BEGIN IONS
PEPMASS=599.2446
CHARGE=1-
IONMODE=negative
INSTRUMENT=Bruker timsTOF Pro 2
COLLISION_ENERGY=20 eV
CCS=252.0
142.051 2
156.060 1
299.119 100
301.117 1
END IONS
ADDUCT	[2M-H]-
FORMULA	C12H20N4O3S
PRECURSOR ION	C24H39N8O6S2-
SMILES	CC(C)(C)c1nnc(NC(=O)NC2(CO)CCOC2)s1
